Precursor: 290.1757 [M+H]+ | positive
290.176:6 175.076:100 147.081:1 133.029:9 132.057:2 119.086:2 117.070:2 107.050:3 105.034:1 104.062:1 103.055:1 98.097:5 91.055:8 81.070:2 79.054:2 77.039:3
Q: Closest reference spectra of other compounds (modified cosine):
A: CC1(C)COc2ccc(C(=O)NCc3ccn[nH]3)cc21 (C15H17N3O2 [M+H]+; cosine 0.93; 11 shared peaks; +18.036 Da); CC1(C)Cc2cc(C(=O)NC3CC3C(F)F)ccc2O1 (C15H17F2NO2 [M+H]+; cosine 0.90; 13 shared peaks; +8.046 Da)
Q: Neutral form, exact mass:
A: 289.1678
Q: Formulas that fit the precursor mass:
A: C10H23N7OS (-0.2 ppm), C17H23NO3 (+2.2 ppm), C15H20FN5 (-6.4 ppm); 11 CHNOPSFCl formulas within 10 ppm
Q: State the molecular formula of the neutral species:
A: C17H23NO3
Q: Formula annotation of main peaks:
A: 175.076 C11H11O2+; 133.029 C8H5O2+; 98.097 C6H12N+; 91.055 C7H7+; 77.039 C6H5+
Q: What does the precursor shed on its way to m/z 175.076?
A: C6H13NO
Q: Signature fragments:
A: 91.055 = benzyl/tropylium, 77.039 = phenyl
Q: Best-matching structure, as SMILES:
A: CC1(C)Cc2cc(C(=O)NC3CCC(CO)C3)ccc2O1
Q: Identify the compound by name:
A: N-[(1S,3R)-3-(hydroxymethyl)cyclopentyl]-2,2-dimethyl-2,3-dihydro-1-benzofuran-5-carboxamide
Q: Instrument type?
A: Bruker timsTOF Pro 2
Q: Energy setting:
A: 20/40/60 eV combined
Q: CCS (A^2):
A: 175.0
